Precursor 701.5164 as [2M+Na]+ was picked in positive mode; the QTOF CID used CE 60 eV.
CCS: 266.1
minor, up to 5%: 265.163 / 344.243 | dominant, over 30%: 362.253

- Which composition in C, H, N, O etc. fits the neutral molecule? C17H33N5O2
- Suggested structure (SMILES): CC1(C(=O)NCC(CN)NC(=O)C2(C)CCCCN2)CCCCN1
- Name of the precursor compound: N-{1-amino-3-[(2-methylpiperidin-2-yl)formamido]propan-2-yl}-2-methylpiperidine-2-carboxamide
